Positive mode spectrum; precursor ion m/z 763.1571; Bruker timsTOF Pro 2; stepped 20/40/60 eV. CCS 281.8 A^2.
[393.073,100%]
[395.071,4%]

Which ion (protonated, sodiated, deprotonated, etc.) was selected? [2M+Na]+. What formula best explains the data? C18H15ClN4O3.
